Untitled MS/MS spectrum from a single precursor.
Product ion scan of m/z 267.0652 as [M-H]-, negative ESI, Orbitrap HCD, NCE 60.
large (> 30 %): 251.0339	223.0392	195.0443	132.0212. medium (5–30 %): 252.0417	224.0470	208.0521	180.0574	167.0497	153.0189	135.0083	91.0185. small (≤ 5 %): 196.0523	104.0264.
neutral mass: 268.0736
fragments: 252.0417 C15H8O4-, 251.0339 C15H7O4-, 224.0470 C14H8O3-, 223.0392 C14H7O3-, 208.0521 C14H8O2-, 132.0212 C8H4O2-, 91.0185 C6H3O-
formula: C16H12O4
rdbe: 11
class: Phenylpropanoids and polyketides > Isoflavonoids > O-methylated isoflavonoids
np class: Shikimates and Phenylpropanoids / Isoflavonoids
name: formononetin
smiles: COc1ccc(-c2coc3cc(O)ccc3c2=O)cc1
